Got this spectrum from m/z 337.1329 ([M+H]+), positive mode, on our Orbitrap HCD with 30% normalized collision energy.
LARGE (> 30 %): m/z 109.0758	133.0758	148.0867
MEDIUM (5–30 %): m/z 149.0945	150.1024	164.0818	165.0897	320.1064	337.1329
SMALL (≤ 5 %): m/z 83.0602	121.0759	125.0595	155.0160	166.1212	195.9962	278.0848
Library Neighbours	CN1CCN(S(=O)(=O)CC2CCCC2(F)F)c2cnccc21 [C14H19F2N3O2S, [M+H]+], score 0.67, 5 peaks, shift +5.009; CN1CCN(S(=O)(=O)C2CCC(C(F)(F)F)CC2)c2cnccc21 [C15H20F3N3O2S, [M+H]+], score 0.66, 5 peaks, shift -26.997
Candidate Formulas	C15H20N4O3S (0.0 ppm), C15H17F5N2O (-1.4 ppm), C12H24ClF3N2OS (+1.9 ppm); 31 CHNOPSFCl formulas within 5 ppm
Formula	C15H20N4O3S
Smiles	C1C(c2cn(C)cn2)C(N)CN1S(=O)(=O)c1cccc(OC)c1
